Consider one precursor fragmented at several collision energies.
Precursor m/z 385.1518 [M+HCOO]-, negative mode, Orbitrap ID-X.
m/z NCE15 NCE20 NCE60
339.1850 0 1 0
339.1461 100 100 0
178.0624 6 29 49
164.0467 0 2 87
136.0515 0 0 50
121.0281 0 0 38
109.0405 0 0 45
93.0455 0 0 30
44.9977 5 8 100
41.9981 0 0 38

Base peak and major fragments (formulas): 339.1461 C18H19N4O3-, 178.0624 C8H8N3O2-, 164.0467 C7H6N3O2-, 136.0515 C6H6N3O-, 121.0281 C5H3N3O-, 41.9981 CNO-. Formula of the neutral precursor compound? C18H20N4O3. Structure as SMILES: Cc1ccc(CCNC(=O)Cn2c(C)nc3onc(C)c3c2=O)cc1. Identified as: 2-{3,6-DIMETHYL-4-OXO-4H,5H-[1,2]OXAZOLO[5,4-D]PYRIMIDIN-5-YL}-N-[2-(4-METHYLPHENYL)ETHYL]ACETAMIDE.
